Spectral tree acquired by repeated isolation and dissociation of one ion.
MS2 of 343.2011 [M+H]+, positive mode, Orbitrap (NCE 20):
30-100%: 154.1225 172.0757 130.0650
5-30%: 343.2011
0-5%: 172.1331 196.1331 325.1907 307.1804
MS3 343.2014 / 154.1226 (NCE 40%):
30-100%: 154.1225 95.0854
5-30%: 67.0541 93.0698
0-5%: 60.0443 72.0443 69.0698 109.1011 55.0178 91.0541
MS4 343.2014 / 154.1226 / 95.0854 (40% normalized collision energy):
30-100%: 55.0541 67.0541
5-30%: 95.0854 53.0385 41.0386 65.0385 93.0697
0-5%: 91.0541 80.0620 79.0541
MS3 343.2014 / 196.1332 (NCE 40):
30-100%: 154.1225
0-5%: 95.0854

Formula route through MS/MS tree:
C20H27N2O3+, minus C11H11NO2 gives C9H16NO+, minus C2H5NO gives C7H11+
C20H27N2O3+, minus C9H9NO gives C11H18NO2+
What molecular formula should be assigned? C20H26N2O3
Which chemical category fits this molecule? Amino acids, peptides, and analogues
Suggested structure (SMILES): O=C(O)CC1(CNC(=O)CCc2c[nH]c3ccccc23)CCCCC1
